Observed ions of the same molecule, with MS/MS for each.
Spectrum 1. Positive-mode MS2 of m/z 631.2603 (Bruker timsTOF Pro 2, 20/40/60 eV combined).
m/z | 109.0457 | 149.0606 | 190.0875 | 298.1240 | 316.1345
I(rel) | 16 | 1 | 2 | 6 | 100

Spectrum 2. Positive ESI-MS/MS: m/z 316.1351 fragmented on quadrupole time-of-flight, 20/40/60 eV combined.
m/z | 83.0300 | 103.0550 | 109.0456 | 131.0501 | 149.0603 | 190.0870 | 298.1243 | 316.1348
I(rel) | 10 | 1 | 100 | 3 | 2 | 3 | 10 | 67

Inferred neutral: 315.1265 from 631.2603 as [2M+H]+; 315.1278 from 316.1351 as [M+H]+
Q: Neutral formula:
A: C18H18FNO3
Q: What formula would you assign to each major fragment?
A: from the [M+H]+ precursor, 298.1243 C18H17FNO2+; 109.0456 C7H6F+
Q: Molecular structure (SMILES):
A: CN(Cc1ccccc1F)C(=O)CCc1ccc(C(=O)O)cc1
Q: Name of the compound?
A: 4-(2-{[(2-fluorophenyl)methyl](methyl)carbamoyl}ethyl)benzoic acid
